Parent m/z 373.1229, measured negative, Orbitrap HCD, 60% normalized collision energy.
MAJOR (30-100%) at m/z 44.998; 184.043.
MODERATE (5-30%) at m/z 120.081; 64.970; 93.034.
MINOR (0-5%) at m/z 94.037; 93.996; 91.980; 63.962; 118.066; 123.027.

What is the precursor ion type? [M+HCOO]-. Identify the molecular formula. C18H20N2O2S. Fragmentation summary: 93.996 CH4NO2S-, 91.980 CH2NO2S-, 64.970 HO2S-. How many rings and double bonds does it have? 10. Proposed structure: Cc1ccc(S(=O)(=O)N(C)CCc2c[nH]c3ccccc23)cc1.
